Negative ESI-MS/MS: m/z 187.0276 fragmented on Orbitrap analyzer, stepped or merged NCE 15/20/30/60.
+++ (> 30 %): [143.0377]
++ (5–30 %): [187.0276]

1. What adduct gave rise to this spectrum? [M-H]-
2. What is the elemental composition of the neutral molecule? C7H9ClN2O2
3. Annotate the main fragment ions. 143.0377 C6H8ClN2-
4. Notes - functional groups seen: carboxylic acid, pyrazole, aryl chloride
5. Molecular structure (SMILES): n1c(C)c(Cl)c(C)n1CC(=O)O
